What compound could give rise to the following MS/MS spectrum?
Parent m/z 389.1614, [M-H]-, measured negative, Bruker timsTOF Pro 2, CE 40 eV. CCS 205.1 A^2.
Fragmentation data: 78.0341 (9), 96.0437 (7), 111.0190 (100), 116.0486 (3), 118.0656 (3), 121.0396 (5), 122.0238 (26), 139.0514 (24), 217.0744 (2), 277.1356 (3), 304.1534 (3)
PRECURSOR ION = C22H21N4O3-
FORMULA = C22H22N4O3
SMILES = O=C1NC(=O)C2(CC(C(=O)Nc3ccccc3CN3CCc4ccccc43)C2)N1
